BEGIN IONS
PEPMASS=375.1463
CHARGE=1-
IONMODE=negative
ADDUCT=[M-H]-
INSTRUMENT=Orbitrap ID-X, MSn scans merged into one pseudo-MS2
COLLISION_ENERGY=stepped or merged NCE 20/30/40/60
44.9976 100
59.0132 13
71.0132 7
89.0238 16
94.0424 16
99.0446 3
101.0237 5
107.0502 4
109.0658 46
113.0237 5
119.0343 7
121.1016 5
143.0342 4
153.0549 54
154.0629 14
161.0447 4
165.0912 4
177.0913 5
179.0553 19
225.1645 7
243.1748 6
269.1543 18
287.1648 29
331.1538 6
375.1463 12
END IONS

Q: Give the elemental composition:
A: C20H24O7
Q: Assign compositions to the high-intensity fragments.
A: 287.1648 C18H23O3-, 269.1543 C18H21O2-, 153.0549 C8H9O3-, 109.0658 C7H9O-, 44.9976 CHO2-
Q: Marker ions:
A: 59.0132 = acetate or sugar cross-ring ion
Q: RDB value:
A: 9
Q: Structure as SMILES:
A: CC(=CC=CC1(C)OC(=O)C23CC=C(C(=O)O)CCC2(O)C1CC3)C(=O)O
Q: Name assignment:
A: Demethoxydeacetoxypseudolaric acid b
